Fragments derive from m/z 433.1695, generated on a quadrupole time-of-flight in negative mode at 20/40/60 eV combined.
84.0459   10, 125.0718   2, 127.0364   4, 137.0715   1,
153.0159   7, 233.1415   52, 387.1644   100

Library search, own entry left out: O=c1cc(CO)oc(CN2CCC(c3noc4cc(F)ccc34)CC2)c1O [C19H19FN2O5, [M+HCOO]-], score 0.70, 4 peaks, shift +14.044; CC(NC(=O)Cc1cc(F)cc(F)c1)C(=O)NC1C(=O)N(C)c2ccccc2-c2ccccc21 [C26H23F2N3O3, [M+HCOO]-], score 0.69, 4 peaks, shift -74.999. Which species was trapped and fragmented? [M+HCOO]-. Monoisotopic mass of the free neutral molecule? 388.1711. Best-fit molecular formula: C20H22F2N4O2. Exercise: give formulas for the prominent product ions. 387.1644 C20H21F2N4O2-, 153.0159 C8H3F2O-, 127.0364 C7H5F2-, 84.0459 C4H6NO-. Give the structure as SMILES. Cn1ccnc1C1CN(C(=O)Cc2cc(F)ccc2F)CC1NC(=O)C1CC1.
